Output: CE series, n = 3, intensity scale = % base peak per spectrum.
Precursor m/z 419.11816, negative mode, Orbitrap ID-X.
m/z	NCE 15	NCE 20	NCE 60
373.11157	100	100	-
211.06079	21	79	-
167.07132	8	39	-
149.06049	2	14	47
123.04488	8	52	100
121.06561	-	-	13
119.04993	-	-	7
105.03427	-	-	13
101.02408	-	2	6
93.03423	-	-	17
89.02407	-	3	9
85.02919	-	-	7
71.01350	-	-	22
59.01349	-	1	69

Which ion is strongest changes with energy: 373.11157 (C16H21O10-) at the low end, 123.04488 (C7H7O2-) at the high end.
Which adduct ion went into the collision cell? [M+HCOO]-
Can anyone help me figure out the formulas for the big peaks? 373.11157 C16H21O10-; 211.06079 C10H11O5-; 167.07132 C9H11O3-; 149.06049 C9H9O2-; 123.04488 C7H7O2-; 121.06561 C8H9O-; 105.03427 C7H5O-; 93.03423 C6H5O-
Molecular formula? C16H22O10
Give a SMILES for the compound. C12C(CO)=CCC1C(C(=O)O)=COC2OC1OC(CO)C(O)C(O)C1O
Assigned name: Geniposidic acid
Known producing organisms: Eucommia ulmoides, Gardenia jasminoides, Galium mollugo, among others
